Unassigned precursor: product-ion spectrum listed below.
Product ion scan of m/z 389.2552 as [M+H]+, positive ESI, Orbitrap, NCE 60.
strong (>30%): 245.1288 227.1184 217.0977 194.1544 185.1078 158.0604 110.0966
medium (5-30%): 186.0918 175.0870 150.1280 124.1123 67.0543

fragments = 245.1288 C14H17N2O2+, 227.1184 C14H15N2O+, 217.0977 C12H13N2O2+, 185.1078 C12H13N2+, 110.0966 C7H12N+
formula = C21H32N4O3
rdbe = 8
groups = amide, tertiary amine, aniline nitrogen, benzene ring, piperidine, morpholine
smiles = O=C(NCCCN1CCOCC1)c1ccc(NC(C)=O)cc1N1CCCCC1
name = 4-ACETAMIDO-N-[3-(MORPHOLIN-4-YL)PROPYL]-2-(PIPERIDIN-1-YL)BENZAMIDE
